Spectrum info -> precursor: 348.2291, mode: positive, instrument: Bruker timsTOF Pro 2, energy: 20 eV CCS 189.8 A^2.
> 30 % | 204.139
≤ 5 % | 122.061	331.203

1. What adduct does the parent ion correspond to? [M+H]+
2. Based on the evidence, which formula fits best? C19H29N3O3
3. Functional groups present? amide; methoxy; pyrrolidine
4. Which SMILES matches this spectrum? COC1CC(C(N)=O)N(C(=O)c2cc(C)n(C3CCCCC3)c2C)C1
